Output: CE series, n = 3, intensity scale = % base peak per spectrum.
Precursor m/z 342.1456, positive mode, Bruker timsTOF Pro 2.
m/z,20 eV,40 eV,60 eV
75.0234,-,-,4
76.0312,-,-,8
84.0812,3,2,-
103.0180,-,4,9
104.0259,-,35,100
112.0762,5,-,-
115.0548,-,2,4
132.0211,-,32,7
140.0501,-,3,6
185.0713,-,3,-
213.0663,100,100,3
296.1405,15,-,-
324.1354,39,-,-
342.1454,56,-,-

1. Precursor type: [M+H]+
2. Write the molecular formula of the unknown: C18H19N3O4
3. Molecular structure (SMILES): O=C(O)C1CCCN(C(=O)c2ccc(-c3nc(C4CC4)no3)cc2)C1
